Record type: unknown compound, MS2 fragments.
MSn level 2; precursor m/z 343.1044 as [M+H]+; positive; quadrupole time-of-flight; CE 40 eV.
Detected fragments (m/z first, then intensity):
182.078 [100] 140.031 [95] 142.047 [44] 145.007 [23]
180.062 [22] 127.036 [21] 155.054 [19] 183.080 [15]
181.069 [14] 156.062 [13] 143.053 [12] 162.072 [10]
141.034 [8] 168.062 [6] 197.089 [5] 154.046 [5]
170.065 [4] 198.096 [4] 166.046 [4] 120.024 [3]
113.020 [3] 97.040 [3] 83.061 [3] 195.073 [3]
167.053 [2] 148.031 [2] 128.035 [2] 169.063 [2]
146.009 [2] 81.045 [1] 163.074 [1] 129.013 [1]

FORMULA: C14H16F2N4O2S
NAME: N-[1-(2,4-difluorophenyl)pyrrolidin-3-yl]-1-methyl-1H-pyrazole-4-sulfonamide
SMILES: Cn1cc(S(=O)(=O)NC2CCN(c3ccc(F)cc3F)C2)cn1
